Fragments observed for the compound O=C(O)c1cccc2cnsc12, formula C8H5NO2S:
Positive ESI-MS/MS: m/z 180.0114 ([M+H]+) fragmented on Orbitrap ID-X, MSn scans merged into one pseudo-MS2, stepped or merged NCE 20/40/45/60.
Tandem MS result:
180.011[1000]
134.006[672]
162.001[461]
63.023[278]
109.011[266]
136.022[207]
90.034[207]
65.038[135]
152.016[129]
106.995[120]
68.979[46]
64.018[31]
